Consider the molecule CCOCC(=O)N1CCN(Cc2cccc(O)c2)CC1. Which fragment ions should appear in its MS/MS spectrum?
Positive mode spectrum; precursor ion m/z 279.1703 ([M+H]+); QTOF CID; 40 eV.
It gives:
mz[77.0396]=0.16
mz[79.0551]=0.07
mz[107.0497]=1.00
